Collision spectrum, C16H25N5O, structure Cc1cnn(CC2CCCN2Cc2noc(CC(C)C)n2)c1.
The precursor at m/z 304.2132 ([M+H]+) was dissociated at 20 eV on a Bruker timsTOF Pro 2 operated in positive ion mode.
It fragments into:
tall [> 30 %]	96.081 [C6H10N+] 178.134 [C10H16N3+] 222.161 [C12H20N3O+] 304.214 [C16H26N5O+]
medium [5–30 %]	84.081 [C5H10N+] 138.103 [C7H12N3+]
short [≤ 5 %]	164.119 [C9H14N3+]
CCS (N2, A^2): 176.3
